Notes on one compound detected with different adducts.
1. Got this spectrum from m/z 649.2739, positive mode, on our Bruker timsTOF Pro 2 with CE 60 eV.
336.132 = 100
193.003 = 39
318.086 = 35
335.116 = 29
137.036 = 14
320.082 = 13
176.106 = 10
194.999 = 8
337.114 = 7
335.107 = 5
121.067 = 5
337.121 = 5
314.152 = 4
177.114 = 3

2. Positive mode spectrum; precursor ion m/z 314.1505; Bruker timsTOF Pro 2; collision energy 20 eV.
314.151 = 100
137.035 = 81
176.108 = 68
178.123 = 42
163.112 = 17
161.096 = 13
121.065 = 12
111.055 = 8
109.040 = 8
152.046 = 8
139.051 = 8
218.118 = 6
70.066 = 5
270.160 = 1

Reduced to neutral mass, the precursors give 313.1423 from 649.2739 as [2M+Na]+; 313.1432 from 314.1505 as [M+H]+.
Formula: C17H19N3O3
Fragments: from the [2M+Na]+ precursor, 121.067 C8H9O+
Smiles: COc1ccc(C2CCCN2C(=O)Cn2cccnc2=O)cc1
